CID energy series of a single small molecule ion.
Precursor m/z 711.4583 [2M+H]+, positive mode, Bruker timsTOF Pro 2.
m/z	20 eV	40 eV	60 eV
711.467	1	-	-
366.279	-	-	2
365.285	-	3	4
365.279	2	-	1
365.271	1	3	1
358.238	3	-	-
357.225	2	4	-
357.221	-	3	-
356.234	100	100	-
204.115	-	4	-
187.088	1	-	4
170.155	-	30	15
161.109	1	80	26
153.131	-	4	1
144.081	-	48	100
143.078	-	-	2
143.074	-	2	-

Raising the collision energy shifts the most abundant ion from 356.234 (C21H30N3O2+) to 144.081 (C10H10N+).
Dominant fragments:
356.234 C21H30N3O2+; 170.155 C10H20NO+; 161.109 C10H13N2+; 144.081 C10H10N+
Formula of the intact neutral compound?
C21H29N3O2
What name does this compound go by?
3-[2-(1H-indol-4-yl)ethyl]-1-{3-oxaspiro[5.5]undecan-9-yl}urea
Propose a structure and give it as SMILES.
C1CC2(CCO1)CCC(NC(=O)NCCc1cccc3[nH]ccc13)CC2
